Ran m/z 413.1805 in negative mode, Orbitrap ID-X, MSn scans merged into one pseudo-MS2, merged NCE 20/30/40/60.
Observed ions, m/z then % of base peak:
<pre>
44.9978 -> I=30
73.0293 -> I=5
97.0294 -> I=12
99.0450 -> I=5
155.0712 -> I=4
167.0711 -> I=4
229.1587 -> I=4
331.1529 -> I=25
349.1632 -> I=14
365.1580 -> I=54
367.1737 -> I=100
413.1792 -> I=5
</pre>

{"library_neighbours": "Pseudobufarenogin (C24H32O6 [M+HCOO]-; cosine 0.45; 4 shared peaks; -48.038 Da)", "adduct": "[M+HCOO]-", "candidate_formulas": "C20H27ClF2N2 (-2.1 ppm), C19H28O7 (-3.3 ppm), C17H27F3O5 (+3.4 ppm), C14H25N8O2P (-4.1 ppm); 29 CHNOPSFCl formulas within 5 ppm", "formula": "C19H28O7", "precursor_ion": "C20H29O9-", "fragments": "367.1737 C19H27O7-, 349.1632 C19H25O6-, 331.1529 C19H23O5-, 155.0712 C8H11O3-, 99.0450 C5H7O2-, 97.0294 C5H5O2-, 73.0293 C3H5O2-, 44.9978 CHO2-", "class": "Prenol lipids / Terpene lactones", "np_class": "Terpenoids; Triterpenoids", "smiles": "C=C1CC(O)C(O)C2(C)C1C(O)C1OC(=O)C3C(C)C(O)C(O)C2C13C", "name": "Longilactone, delta-4(18)-Isomer, 2alpha-alcoho", "reported_from": "Eurycoma longifolia"}
